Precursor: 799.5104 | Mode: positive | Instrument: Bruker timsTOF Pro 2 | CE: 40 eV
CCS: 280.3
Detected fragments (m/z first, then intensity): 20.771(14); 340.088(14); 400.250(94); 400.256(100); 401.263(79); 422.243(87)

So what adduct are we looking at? [2M+H]+
What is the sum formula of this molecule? C23H33N3O3
